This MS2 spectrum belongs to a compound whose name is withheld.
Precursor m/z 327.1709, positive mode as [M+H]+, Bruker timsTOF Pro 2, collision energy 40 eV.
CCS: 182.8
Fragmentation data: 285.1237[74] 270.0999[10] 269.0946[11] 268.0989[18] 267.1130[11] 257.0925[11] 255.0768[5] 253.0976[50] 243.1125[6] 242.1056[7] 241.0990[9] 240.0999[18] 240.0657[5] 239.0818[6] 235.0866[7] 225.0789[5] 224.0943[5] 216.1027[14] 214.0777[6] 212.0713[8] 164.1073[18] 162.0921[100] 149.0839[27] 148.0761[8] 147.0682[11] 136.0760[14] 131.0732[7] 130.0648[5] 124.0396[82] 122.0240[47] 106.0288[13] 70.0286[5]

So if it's [M+H]+, the molecule itself is 327.1709 - 1.0073 = 326.1636 Da.
38 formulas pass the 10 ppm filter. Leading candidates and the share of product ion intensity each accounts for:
C12H22N8OS -0.3 ppm, 73%
C19H22N2O3 +1.8 ppm, 93%
C14H23ClN6O +4.4 ppm, 90%
C13H23N6O2P +4.9 ppm, 91%
C12H19FN8O2 +6.5 ppm, 89%
Chosen: C19H22N2O3. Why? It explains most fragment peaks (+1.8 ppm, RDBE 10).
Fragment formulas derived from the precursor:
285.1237 C16H17N2O3+, loss of propene (C3H6)
268.0989 C16H14NO3+, loss of C3H9N
253.0976 C15H13N2O2+, loss of C4H10O
162.0921 C10H12NO+, loss of C9H11NO2
149.0839 C9H11NO+, loss of C10H12NO2
124.0396 C6H6NO2+, loss of C13H17NO
122.0240 C6H4NO2+, loss of C13H19NO
Spectrum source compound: COc1ccc2c(c1)CCCN2C(=O)c1ccc(OC(C)C)nc1, C19H22N2O3.
